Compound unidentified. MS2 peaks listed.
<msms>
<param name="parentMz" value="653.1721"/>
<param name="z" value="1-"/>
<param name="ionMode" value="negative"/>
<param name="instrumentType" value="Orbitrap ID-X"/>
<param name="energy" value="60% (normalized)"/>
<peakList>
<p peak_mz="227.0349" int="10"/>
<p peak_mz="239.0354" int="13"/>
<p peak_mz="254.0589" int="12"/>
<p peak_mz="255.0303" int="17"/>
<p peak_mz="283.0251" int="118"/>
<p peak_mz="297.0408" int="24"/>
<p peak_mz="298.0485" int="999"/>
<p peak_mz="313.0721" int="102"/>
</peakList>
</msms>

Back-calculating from [M+HCOO]-, 653.1721 - 44.9982 yields a neutral mass of 608.1739 Da.
At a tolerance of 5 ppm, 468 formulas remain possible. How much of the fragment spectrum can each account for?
C33H26ClFN6O3 0.0 ppm, 100%
C34H29F4O4P -0.1 ppm, 100%
C28H32O15 -0.4 ppm, 100%
Tie-break: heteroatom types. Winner C28H32O15 (-0.4 ppm, RDBE 13); runner-up C34H29F4O4P needs more element kinds.
Assigned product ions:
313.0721 C17H13O6-, loss of C12H20O11
298.0485 C16H10O6-, loss of C13H23O11
Matched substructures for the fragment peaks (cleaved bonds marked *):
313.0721 *Oc1cc2occ(-c3ccc(OC)cc3)c(=O)c2c(O)c1OC
What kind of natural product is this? Shikimates and Phenylpropanoids / Isoflavonoids
Source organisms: Pueraria montana
Spectrum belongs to Kakkalide (C28H32O15); structure given as COc1ccc(-c2coc3cc(OC4OC(COC5OCC(O)C(O)C5O)C(O)C(O)C4O)c(OC)c(O)c3c2=O)cc1.
